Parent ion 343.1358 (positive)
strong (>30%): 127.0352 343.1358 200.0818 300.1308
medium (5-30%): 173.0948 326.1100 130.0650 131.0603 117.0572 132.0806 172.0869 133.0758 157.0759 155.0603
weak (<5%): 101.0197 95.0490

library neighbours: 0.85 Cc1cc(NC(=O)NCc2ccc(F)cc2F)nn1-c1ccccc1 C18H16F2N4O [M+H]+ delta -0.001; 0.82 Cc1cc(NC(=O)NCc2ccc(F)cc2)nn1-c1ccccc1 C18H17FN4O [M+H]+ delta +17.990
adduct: [M+H]+
neutral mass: 342.1292
candidate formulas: C18H16F2N4O (-2.0 ppm), C15H22F4O2S (+2.5 ppm), C11H22N2O10 (+3.2 ppm), C14H28Cl2N2OS (-4.1 ppm); 33 CHNOPSFCl formulas within 5 ppm
formula: C18H16F2N4O
fragments: 200.0818 C11H10N3O+; 173.0948 C10H11N3+; 127.0352 C7H5F2+
smiles: Cc1cc(NC(=O)NCc2ccc(F)c(F)c2)nn1-c1ccccc1
name: 1-[(3,4-difluorophenyl)methyl]-3-(5-methyl-1-phenyl-1H-pyrazol-3-yl)urea
instrument: Orbitrap ID-X, MSn scans merged into one pseudo-MS2
collision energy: merged NCE 15/20/30/40/60
